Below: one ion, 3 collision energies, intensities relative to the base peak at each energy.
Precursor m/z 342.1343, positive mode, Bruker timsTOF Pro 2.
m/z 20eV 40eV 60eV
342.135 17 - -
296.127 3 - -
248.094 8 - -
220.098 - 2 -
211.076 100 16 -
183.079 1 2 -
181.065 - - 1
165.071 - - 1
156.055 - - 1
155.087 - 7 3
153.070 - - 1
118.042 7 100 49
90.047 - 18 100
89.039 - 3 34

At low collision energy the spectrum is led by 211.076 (C14H11O2+); at high energy, 90.047 (C7H6+) takes over.
1. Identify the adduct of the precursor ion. [M+H]+
2. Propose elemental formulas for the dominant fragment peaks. 211.076 C14H11O2+, 118.042 C8H6O+, 90.047 C7H6+, 89.039 C7H5+
3. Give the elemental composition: C19H19NO5
4. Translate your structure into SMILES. C(=O)(O)C1CN(C(=O)c2ccc(COc3ccccc3)cc2)CCO1
5. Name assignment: 4-[4-(phenoxymethyl)benzoyl]morpholine-2-carboxylic acid
